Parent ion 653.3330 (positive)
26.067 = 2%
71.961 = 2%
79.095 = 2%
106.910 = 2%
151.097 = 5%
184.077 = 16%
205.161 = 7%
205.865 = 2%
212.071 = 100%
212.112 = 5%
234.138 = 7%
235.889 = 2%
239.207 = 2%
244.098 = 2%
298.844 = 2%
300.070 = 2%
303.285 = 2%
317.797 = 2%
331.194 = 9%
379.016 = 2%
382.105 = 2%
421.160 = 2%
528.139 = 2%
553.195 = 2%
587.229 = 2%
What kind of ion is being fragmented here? [2M+H]+
Give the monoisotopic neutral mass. 326.1630
Write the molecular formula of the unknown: C19H22N2O3
Propose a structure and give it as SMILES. C(=O)(c1ccc(Oc2ccc(C)cn2)cc1)N1CCC(OCC)C1
Which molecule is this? 2-{4-[(3S)-3-ethoxypyrrolidine-1-carbonyl]phenoxy}-5-methylpyridine
Instrument: Bruker timsTOF Pro 2
Energy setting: 60 eV
Collision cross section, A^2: 248.9
